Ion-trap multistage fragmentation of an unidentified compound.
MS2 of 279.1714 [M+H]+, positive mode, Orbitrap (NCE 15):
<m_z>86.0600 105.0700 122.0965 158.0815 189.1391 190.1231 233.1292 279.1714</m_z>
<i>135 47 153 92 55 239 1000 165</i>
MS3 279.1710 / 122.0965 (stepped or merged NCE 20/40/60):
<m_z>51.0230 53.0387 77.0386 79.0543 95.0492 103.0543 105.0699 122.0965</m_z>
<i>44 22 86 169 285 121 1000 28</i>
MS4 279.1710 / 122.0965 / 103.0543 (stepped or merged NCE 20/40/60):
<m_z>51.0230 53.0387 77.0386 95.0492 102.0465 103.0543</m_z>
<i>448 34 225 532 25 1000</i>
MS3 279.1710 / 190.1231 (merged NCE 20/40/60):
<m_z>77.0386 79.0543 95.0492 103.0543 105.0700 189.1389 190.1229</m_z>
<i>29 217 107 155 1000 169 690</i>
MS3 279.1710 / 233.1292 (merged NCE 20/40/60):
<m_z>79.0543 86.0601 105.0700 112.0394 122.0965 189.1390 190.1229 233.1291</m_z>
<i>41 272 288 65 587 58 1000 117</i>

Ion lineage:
C15H23N2O3+, minus C7H11NO3 gives C8H12N+, minus H5N gives C8H7+
C15H23N2O3+, minus C3H7NO2 gives C12H16NO+
C15H23N2O3+, minus C2H6O gives C13H17N2O2+
FORMULA: C15H22N2O3
CLASS: Carboxylic acids and derivatives / Amino acids, peptides, and analogues
SMILES: C(=O)(CCCNC(=O)OCC)NCCc1ccccc1
NAME: santacruzamate A
